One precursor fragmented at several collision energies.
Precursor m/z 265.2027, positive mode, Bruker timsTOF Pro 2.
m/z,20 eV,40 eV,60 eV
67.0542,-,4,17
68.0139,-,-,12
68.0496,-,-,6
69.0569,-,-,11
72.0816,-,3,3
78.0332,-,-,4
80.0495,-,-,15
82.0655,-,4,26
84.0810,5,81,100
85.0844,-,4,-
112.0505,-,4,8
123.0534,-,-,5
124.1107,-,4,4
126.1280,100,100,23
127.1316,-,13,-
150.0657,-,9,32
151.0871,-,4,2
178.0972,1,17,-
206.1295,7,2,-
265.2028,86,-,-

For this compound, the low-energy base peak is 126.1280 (C8H16N+) and the high-energy base peak is 84.0810 (C5H10N+).
Adduct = [M+H]+
Fragments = 178.0972 C9H12N3O+, 150.0657 C7H8N3O+, 126.1280 C8H16N+, 84.0810 C5H10N+, 82.0655 C5H8N+, 80.0495 C5H6N+, 69.0569 C4H7N+, 67.0542 C5H7+
Formula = C14H24N4O
Name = 6-ethoxy-N-[1-(propan-2-yl)piperidin-4-yl]pyrimidin-4-amine
Smiles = CCOc1cc(NC2CCN(C(C)C)CC2)ncn1
